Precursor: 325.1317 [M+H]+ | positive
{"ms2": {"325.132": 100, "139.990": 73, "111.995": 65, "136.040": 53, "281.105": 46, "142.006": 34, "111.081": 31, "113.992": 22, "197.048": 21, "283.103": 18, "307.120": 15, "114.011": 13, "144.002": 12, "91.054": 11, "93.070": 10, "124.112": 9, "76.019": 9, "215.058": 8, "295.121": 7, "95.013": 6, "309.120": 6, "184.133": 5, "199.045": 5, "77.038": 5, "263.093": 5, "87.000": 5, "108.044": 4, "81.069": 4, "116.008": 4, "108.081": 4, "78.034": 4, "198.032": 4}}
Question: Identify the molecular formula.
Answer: C16H21ClN2O3
Question: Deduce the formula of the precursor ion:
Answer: C16H22ClN2O3+
Question: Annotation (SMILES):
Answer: c1c(Cl)cncc1C(=O)N1CC(C)OC2(CCOC(C)C2)C1
Question: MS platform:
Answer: Bruker timsTOF Pro 2
Question: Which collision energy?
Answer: stepped 20/40/60 eV
Question: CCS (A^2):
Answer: 181.2
